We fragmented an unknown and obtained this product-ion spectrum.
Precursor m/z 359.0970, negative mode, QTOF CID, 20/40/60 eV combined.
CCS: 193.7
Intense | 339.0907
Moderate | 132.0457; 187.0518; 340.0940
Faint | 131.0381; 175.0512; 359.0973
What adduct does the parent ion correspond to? [M-H]-. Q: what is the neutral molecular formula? C19H18ClFN2O2. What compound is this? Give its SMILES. CC(=O)Nc1cc(C(=O)NCC2(c3cccc(Cl)c3)CC2)ccc1F.
